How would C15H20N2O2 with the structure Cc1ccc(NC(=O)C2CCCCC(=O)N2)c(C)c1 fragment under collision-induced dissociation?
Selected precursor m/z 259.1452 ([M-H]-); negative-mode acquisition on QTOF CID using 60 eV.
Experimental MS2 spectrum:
{"mz": [80.0523, 81.0343, 93.0340, 94.0299, 95.0522, 103.0425, 110.0603, 120.0814, 130.0651, 131.0485, 146.0624, 158.0601, 162.0350, 170.0963, 180.0822], "h": [22, 5, 10, 11, 12, 6, 9, 100, 18, 3, 13, 7, 5, 7, 19], "ion": ["", "C5H5O-", "C6H5O-", "C5H4NO-", "", "C7H5N-", "C6H8NO-", "C8H10N-", "C9H8N-", "C9H7O-", "C9H8NO-", "C10H8NO-", "", "C12H12N-", ""]}
CCS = 167.5
